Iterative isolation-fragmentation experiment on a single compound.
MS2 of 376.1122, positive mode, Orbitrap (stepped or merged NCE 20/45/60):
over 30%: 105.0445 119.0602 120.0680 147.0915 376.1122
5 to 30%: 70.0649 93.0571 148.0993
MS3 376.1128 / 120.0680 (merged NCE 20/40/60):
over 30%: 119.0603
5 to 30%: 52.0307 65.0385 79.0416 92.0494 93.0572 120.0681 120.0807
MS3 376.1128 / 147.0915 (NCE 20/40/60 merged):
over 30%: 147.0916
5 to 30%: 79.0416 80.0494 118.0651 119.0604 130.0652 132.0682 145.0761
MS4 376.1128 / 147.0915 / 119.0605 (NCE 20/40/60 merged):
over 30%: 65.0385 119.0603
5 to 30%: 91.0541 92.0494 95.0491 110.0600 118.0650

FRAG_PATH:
C18H19FN3O3S+, minus C11H11FNO3S gives C7H8N2+
C18H19FN3O3S+, minus C9H8FNO3S gives C9H11N2+, minus C2H4 gives C7H7N2+
Adduct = [M+H]+
Formula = C18H18FN3O3S
Smiles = O=C1CCc2cc(S(=O)(=O)N3CCCC3c3cccnc3)c(F)cc2N1
